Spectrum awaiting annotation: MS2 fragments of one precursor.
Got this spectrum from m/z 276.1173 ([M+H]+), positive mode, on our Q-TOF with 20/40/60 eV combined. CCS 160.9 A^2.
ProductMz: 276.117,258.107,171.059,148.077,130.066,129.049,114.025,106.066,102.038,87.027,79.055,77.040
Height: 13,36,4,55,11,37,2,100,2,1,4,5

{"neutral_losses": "H2O (water) to 258.107", "formula": "C14H17N3OS", "rdbe": "8", "groups": "amide, aniline nitrogen, benzene ring, thiazole", "smiles": "CCc1cnc(NCc2ccccc2NC(C)=O)s1"}
